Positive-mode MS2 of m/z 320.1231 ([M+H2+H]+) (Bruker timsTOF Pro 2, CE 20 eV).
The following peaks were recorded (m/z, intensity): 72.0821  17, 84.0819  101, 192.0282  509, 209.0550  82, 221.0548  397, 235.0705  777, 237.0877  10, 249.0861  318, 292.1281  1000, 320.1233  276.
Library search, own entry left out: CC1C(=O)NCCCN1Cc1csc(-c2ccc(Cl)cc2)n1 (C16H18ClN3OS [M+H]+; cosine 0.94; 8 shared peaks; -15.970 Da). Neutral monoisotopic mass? 317.0987. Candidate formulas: C10H16ClN7O3 (-0.4 ppm), C14H18F2NO3P (+3.0 ppm), C13H14F3N3O3 (+4.6 ppm), C10H15N5O7 (+9.5 ppm); 52 CHNOPSFCl formulas within 10 ppm. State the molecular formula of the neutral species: C13H14F3N3O3. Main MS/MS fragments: 292.1281 C12H17F3N3O2+; 249.0861 C10H12F3N2O2+; 235.0705 C9H10F3N2O2+; 221.0548 C8H8F3N2O2+; 84.0819 C5H10N+. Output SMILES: CN1CC2CCC(CC1=O)N2C(=O)c1ncoc1C(F)(F)F.
